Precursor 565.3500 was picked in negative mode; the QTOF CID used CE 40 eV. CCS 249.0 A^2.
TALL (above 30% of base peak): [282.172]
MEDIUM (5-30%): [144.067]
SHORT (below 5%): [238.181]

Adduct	[2M-H]-
Neutral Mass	283.1784
Formula	C15H25NO4
Smiles	CCC1CCC(C(=O)N2CCOCC2CC(=O)O)CC1
Name	2-{4-[(1s,4r)-4-ethylcyclohexanecarbonyl]morpholin-3-yl}acetic acid
